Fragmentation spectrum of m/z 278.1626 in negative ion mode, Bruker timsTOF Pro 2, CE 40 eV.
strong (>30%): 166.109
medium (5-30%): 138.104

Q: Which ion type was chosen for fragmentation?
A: [M-H]-
Q: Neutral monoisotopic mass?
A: 279.1695
Q: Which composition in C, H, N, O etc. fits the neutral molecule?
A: C13H21N5O2
Q: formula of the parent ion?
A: C13H20N5O2-
Q: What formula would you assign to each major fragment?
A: 166.109 C7H12N5-; 138.104 C7H12N3-
Q: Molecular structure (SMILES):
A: O=C(CC1CCCO1)N1CCCCC1Cc1nn[nH]n1
Q: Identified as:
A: 2-(oxolan-2-yl)-1-{2-[(2H-1,2,3,4-tetrazol-5-yl)methyl]piperidin-1-yl}ethan-1-one
